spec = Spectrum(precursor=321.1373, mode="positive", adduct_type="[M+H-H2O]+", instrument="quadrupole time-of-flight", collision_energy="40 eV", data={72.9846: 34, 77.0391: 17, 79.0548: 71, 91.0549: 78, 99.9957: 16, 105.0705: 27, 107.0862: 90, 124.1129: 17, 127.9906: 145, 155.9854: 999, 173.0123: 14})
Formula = C17H23ClN2O3
Smiles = CC(C)Oc1ncc(C(=O)NCC2(C3(O)CCC3)CC2)cc1Cl
